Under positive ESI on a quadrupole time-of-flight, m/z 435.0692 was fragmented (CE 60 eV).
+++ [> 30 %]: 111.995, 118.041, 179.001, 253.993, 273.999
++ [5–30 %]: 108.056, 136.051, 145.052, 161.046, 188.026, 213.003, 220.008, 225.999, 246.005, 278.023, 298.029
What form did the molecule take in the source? [M+H]+
Q: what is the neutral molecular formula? C17H10ClF3N8O
What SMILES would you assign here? O=C(Nc1ccc(-n2nccn2)nc1)c1cnn(-c2ncccc2Cl)c1C(F)(F)F
